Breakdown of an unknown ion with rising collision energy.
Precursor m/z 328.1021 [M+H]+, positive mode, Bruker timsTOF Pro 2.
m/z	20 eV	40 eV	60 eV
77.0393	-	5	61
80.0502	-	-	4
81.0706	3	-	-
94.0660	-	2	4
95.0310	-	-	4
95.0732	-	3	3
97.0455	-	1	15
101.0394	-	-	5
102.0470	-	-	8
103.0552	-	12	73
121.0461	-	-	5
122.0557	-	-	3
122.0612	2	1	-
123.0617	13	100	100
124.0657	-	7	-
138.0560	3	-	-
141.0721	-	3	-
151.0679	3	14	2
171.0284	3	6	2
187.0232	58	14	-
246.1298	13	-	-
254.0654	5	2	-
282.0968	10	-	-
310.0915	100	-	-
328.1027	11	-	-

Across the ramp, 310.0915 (C15H17FNO3S+) is the base peak at the low end and 123.0617 (C8H8F+) at the high end.
Write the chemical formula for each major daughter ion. 310.0915 C15H17FNO3S+, 187.0232 C8H8FO2S+, 123.0617 C8H8F+
Empirical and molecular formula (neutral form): C15H18FNO4S
Assigned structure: Cc1cc(S(=O)(=O)N2C3CCC2C(C(=O)O)C3)cc(C)c1F
